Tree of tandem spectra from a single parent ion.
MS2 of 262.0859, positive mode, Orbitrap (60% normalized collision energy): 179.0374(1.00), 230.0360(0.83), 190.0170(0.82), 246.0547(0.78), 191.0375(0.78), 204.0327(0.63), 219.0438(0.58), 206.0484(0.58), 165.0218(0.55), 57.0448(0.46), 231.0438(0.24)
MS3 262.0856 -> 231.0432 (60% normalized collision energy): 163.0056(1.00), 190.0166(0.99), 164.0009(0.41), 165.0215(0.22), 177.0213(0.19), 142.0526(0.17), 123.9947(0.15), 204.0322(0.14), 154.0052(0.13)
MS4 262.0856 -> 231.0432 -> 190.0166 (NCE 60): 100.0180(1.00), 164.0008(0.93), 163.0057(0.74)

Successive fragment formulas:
C12H13ClN5+ -(CH5N)-> C11H8ClN4+ -(C2H3N)-> C9H5ClN3+
{"adduct": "[M+H]+", "formula": "C12H12ClN5", "smiles": "Cn1ncc(-c2nc3cc(Cl)ccc3n2C)c1N", "name": "4-(5-chloro-1-methyl-1H-1,3-benzodiazol-2-yl)-1-methyl-1H-pyrazol-5-amine"}
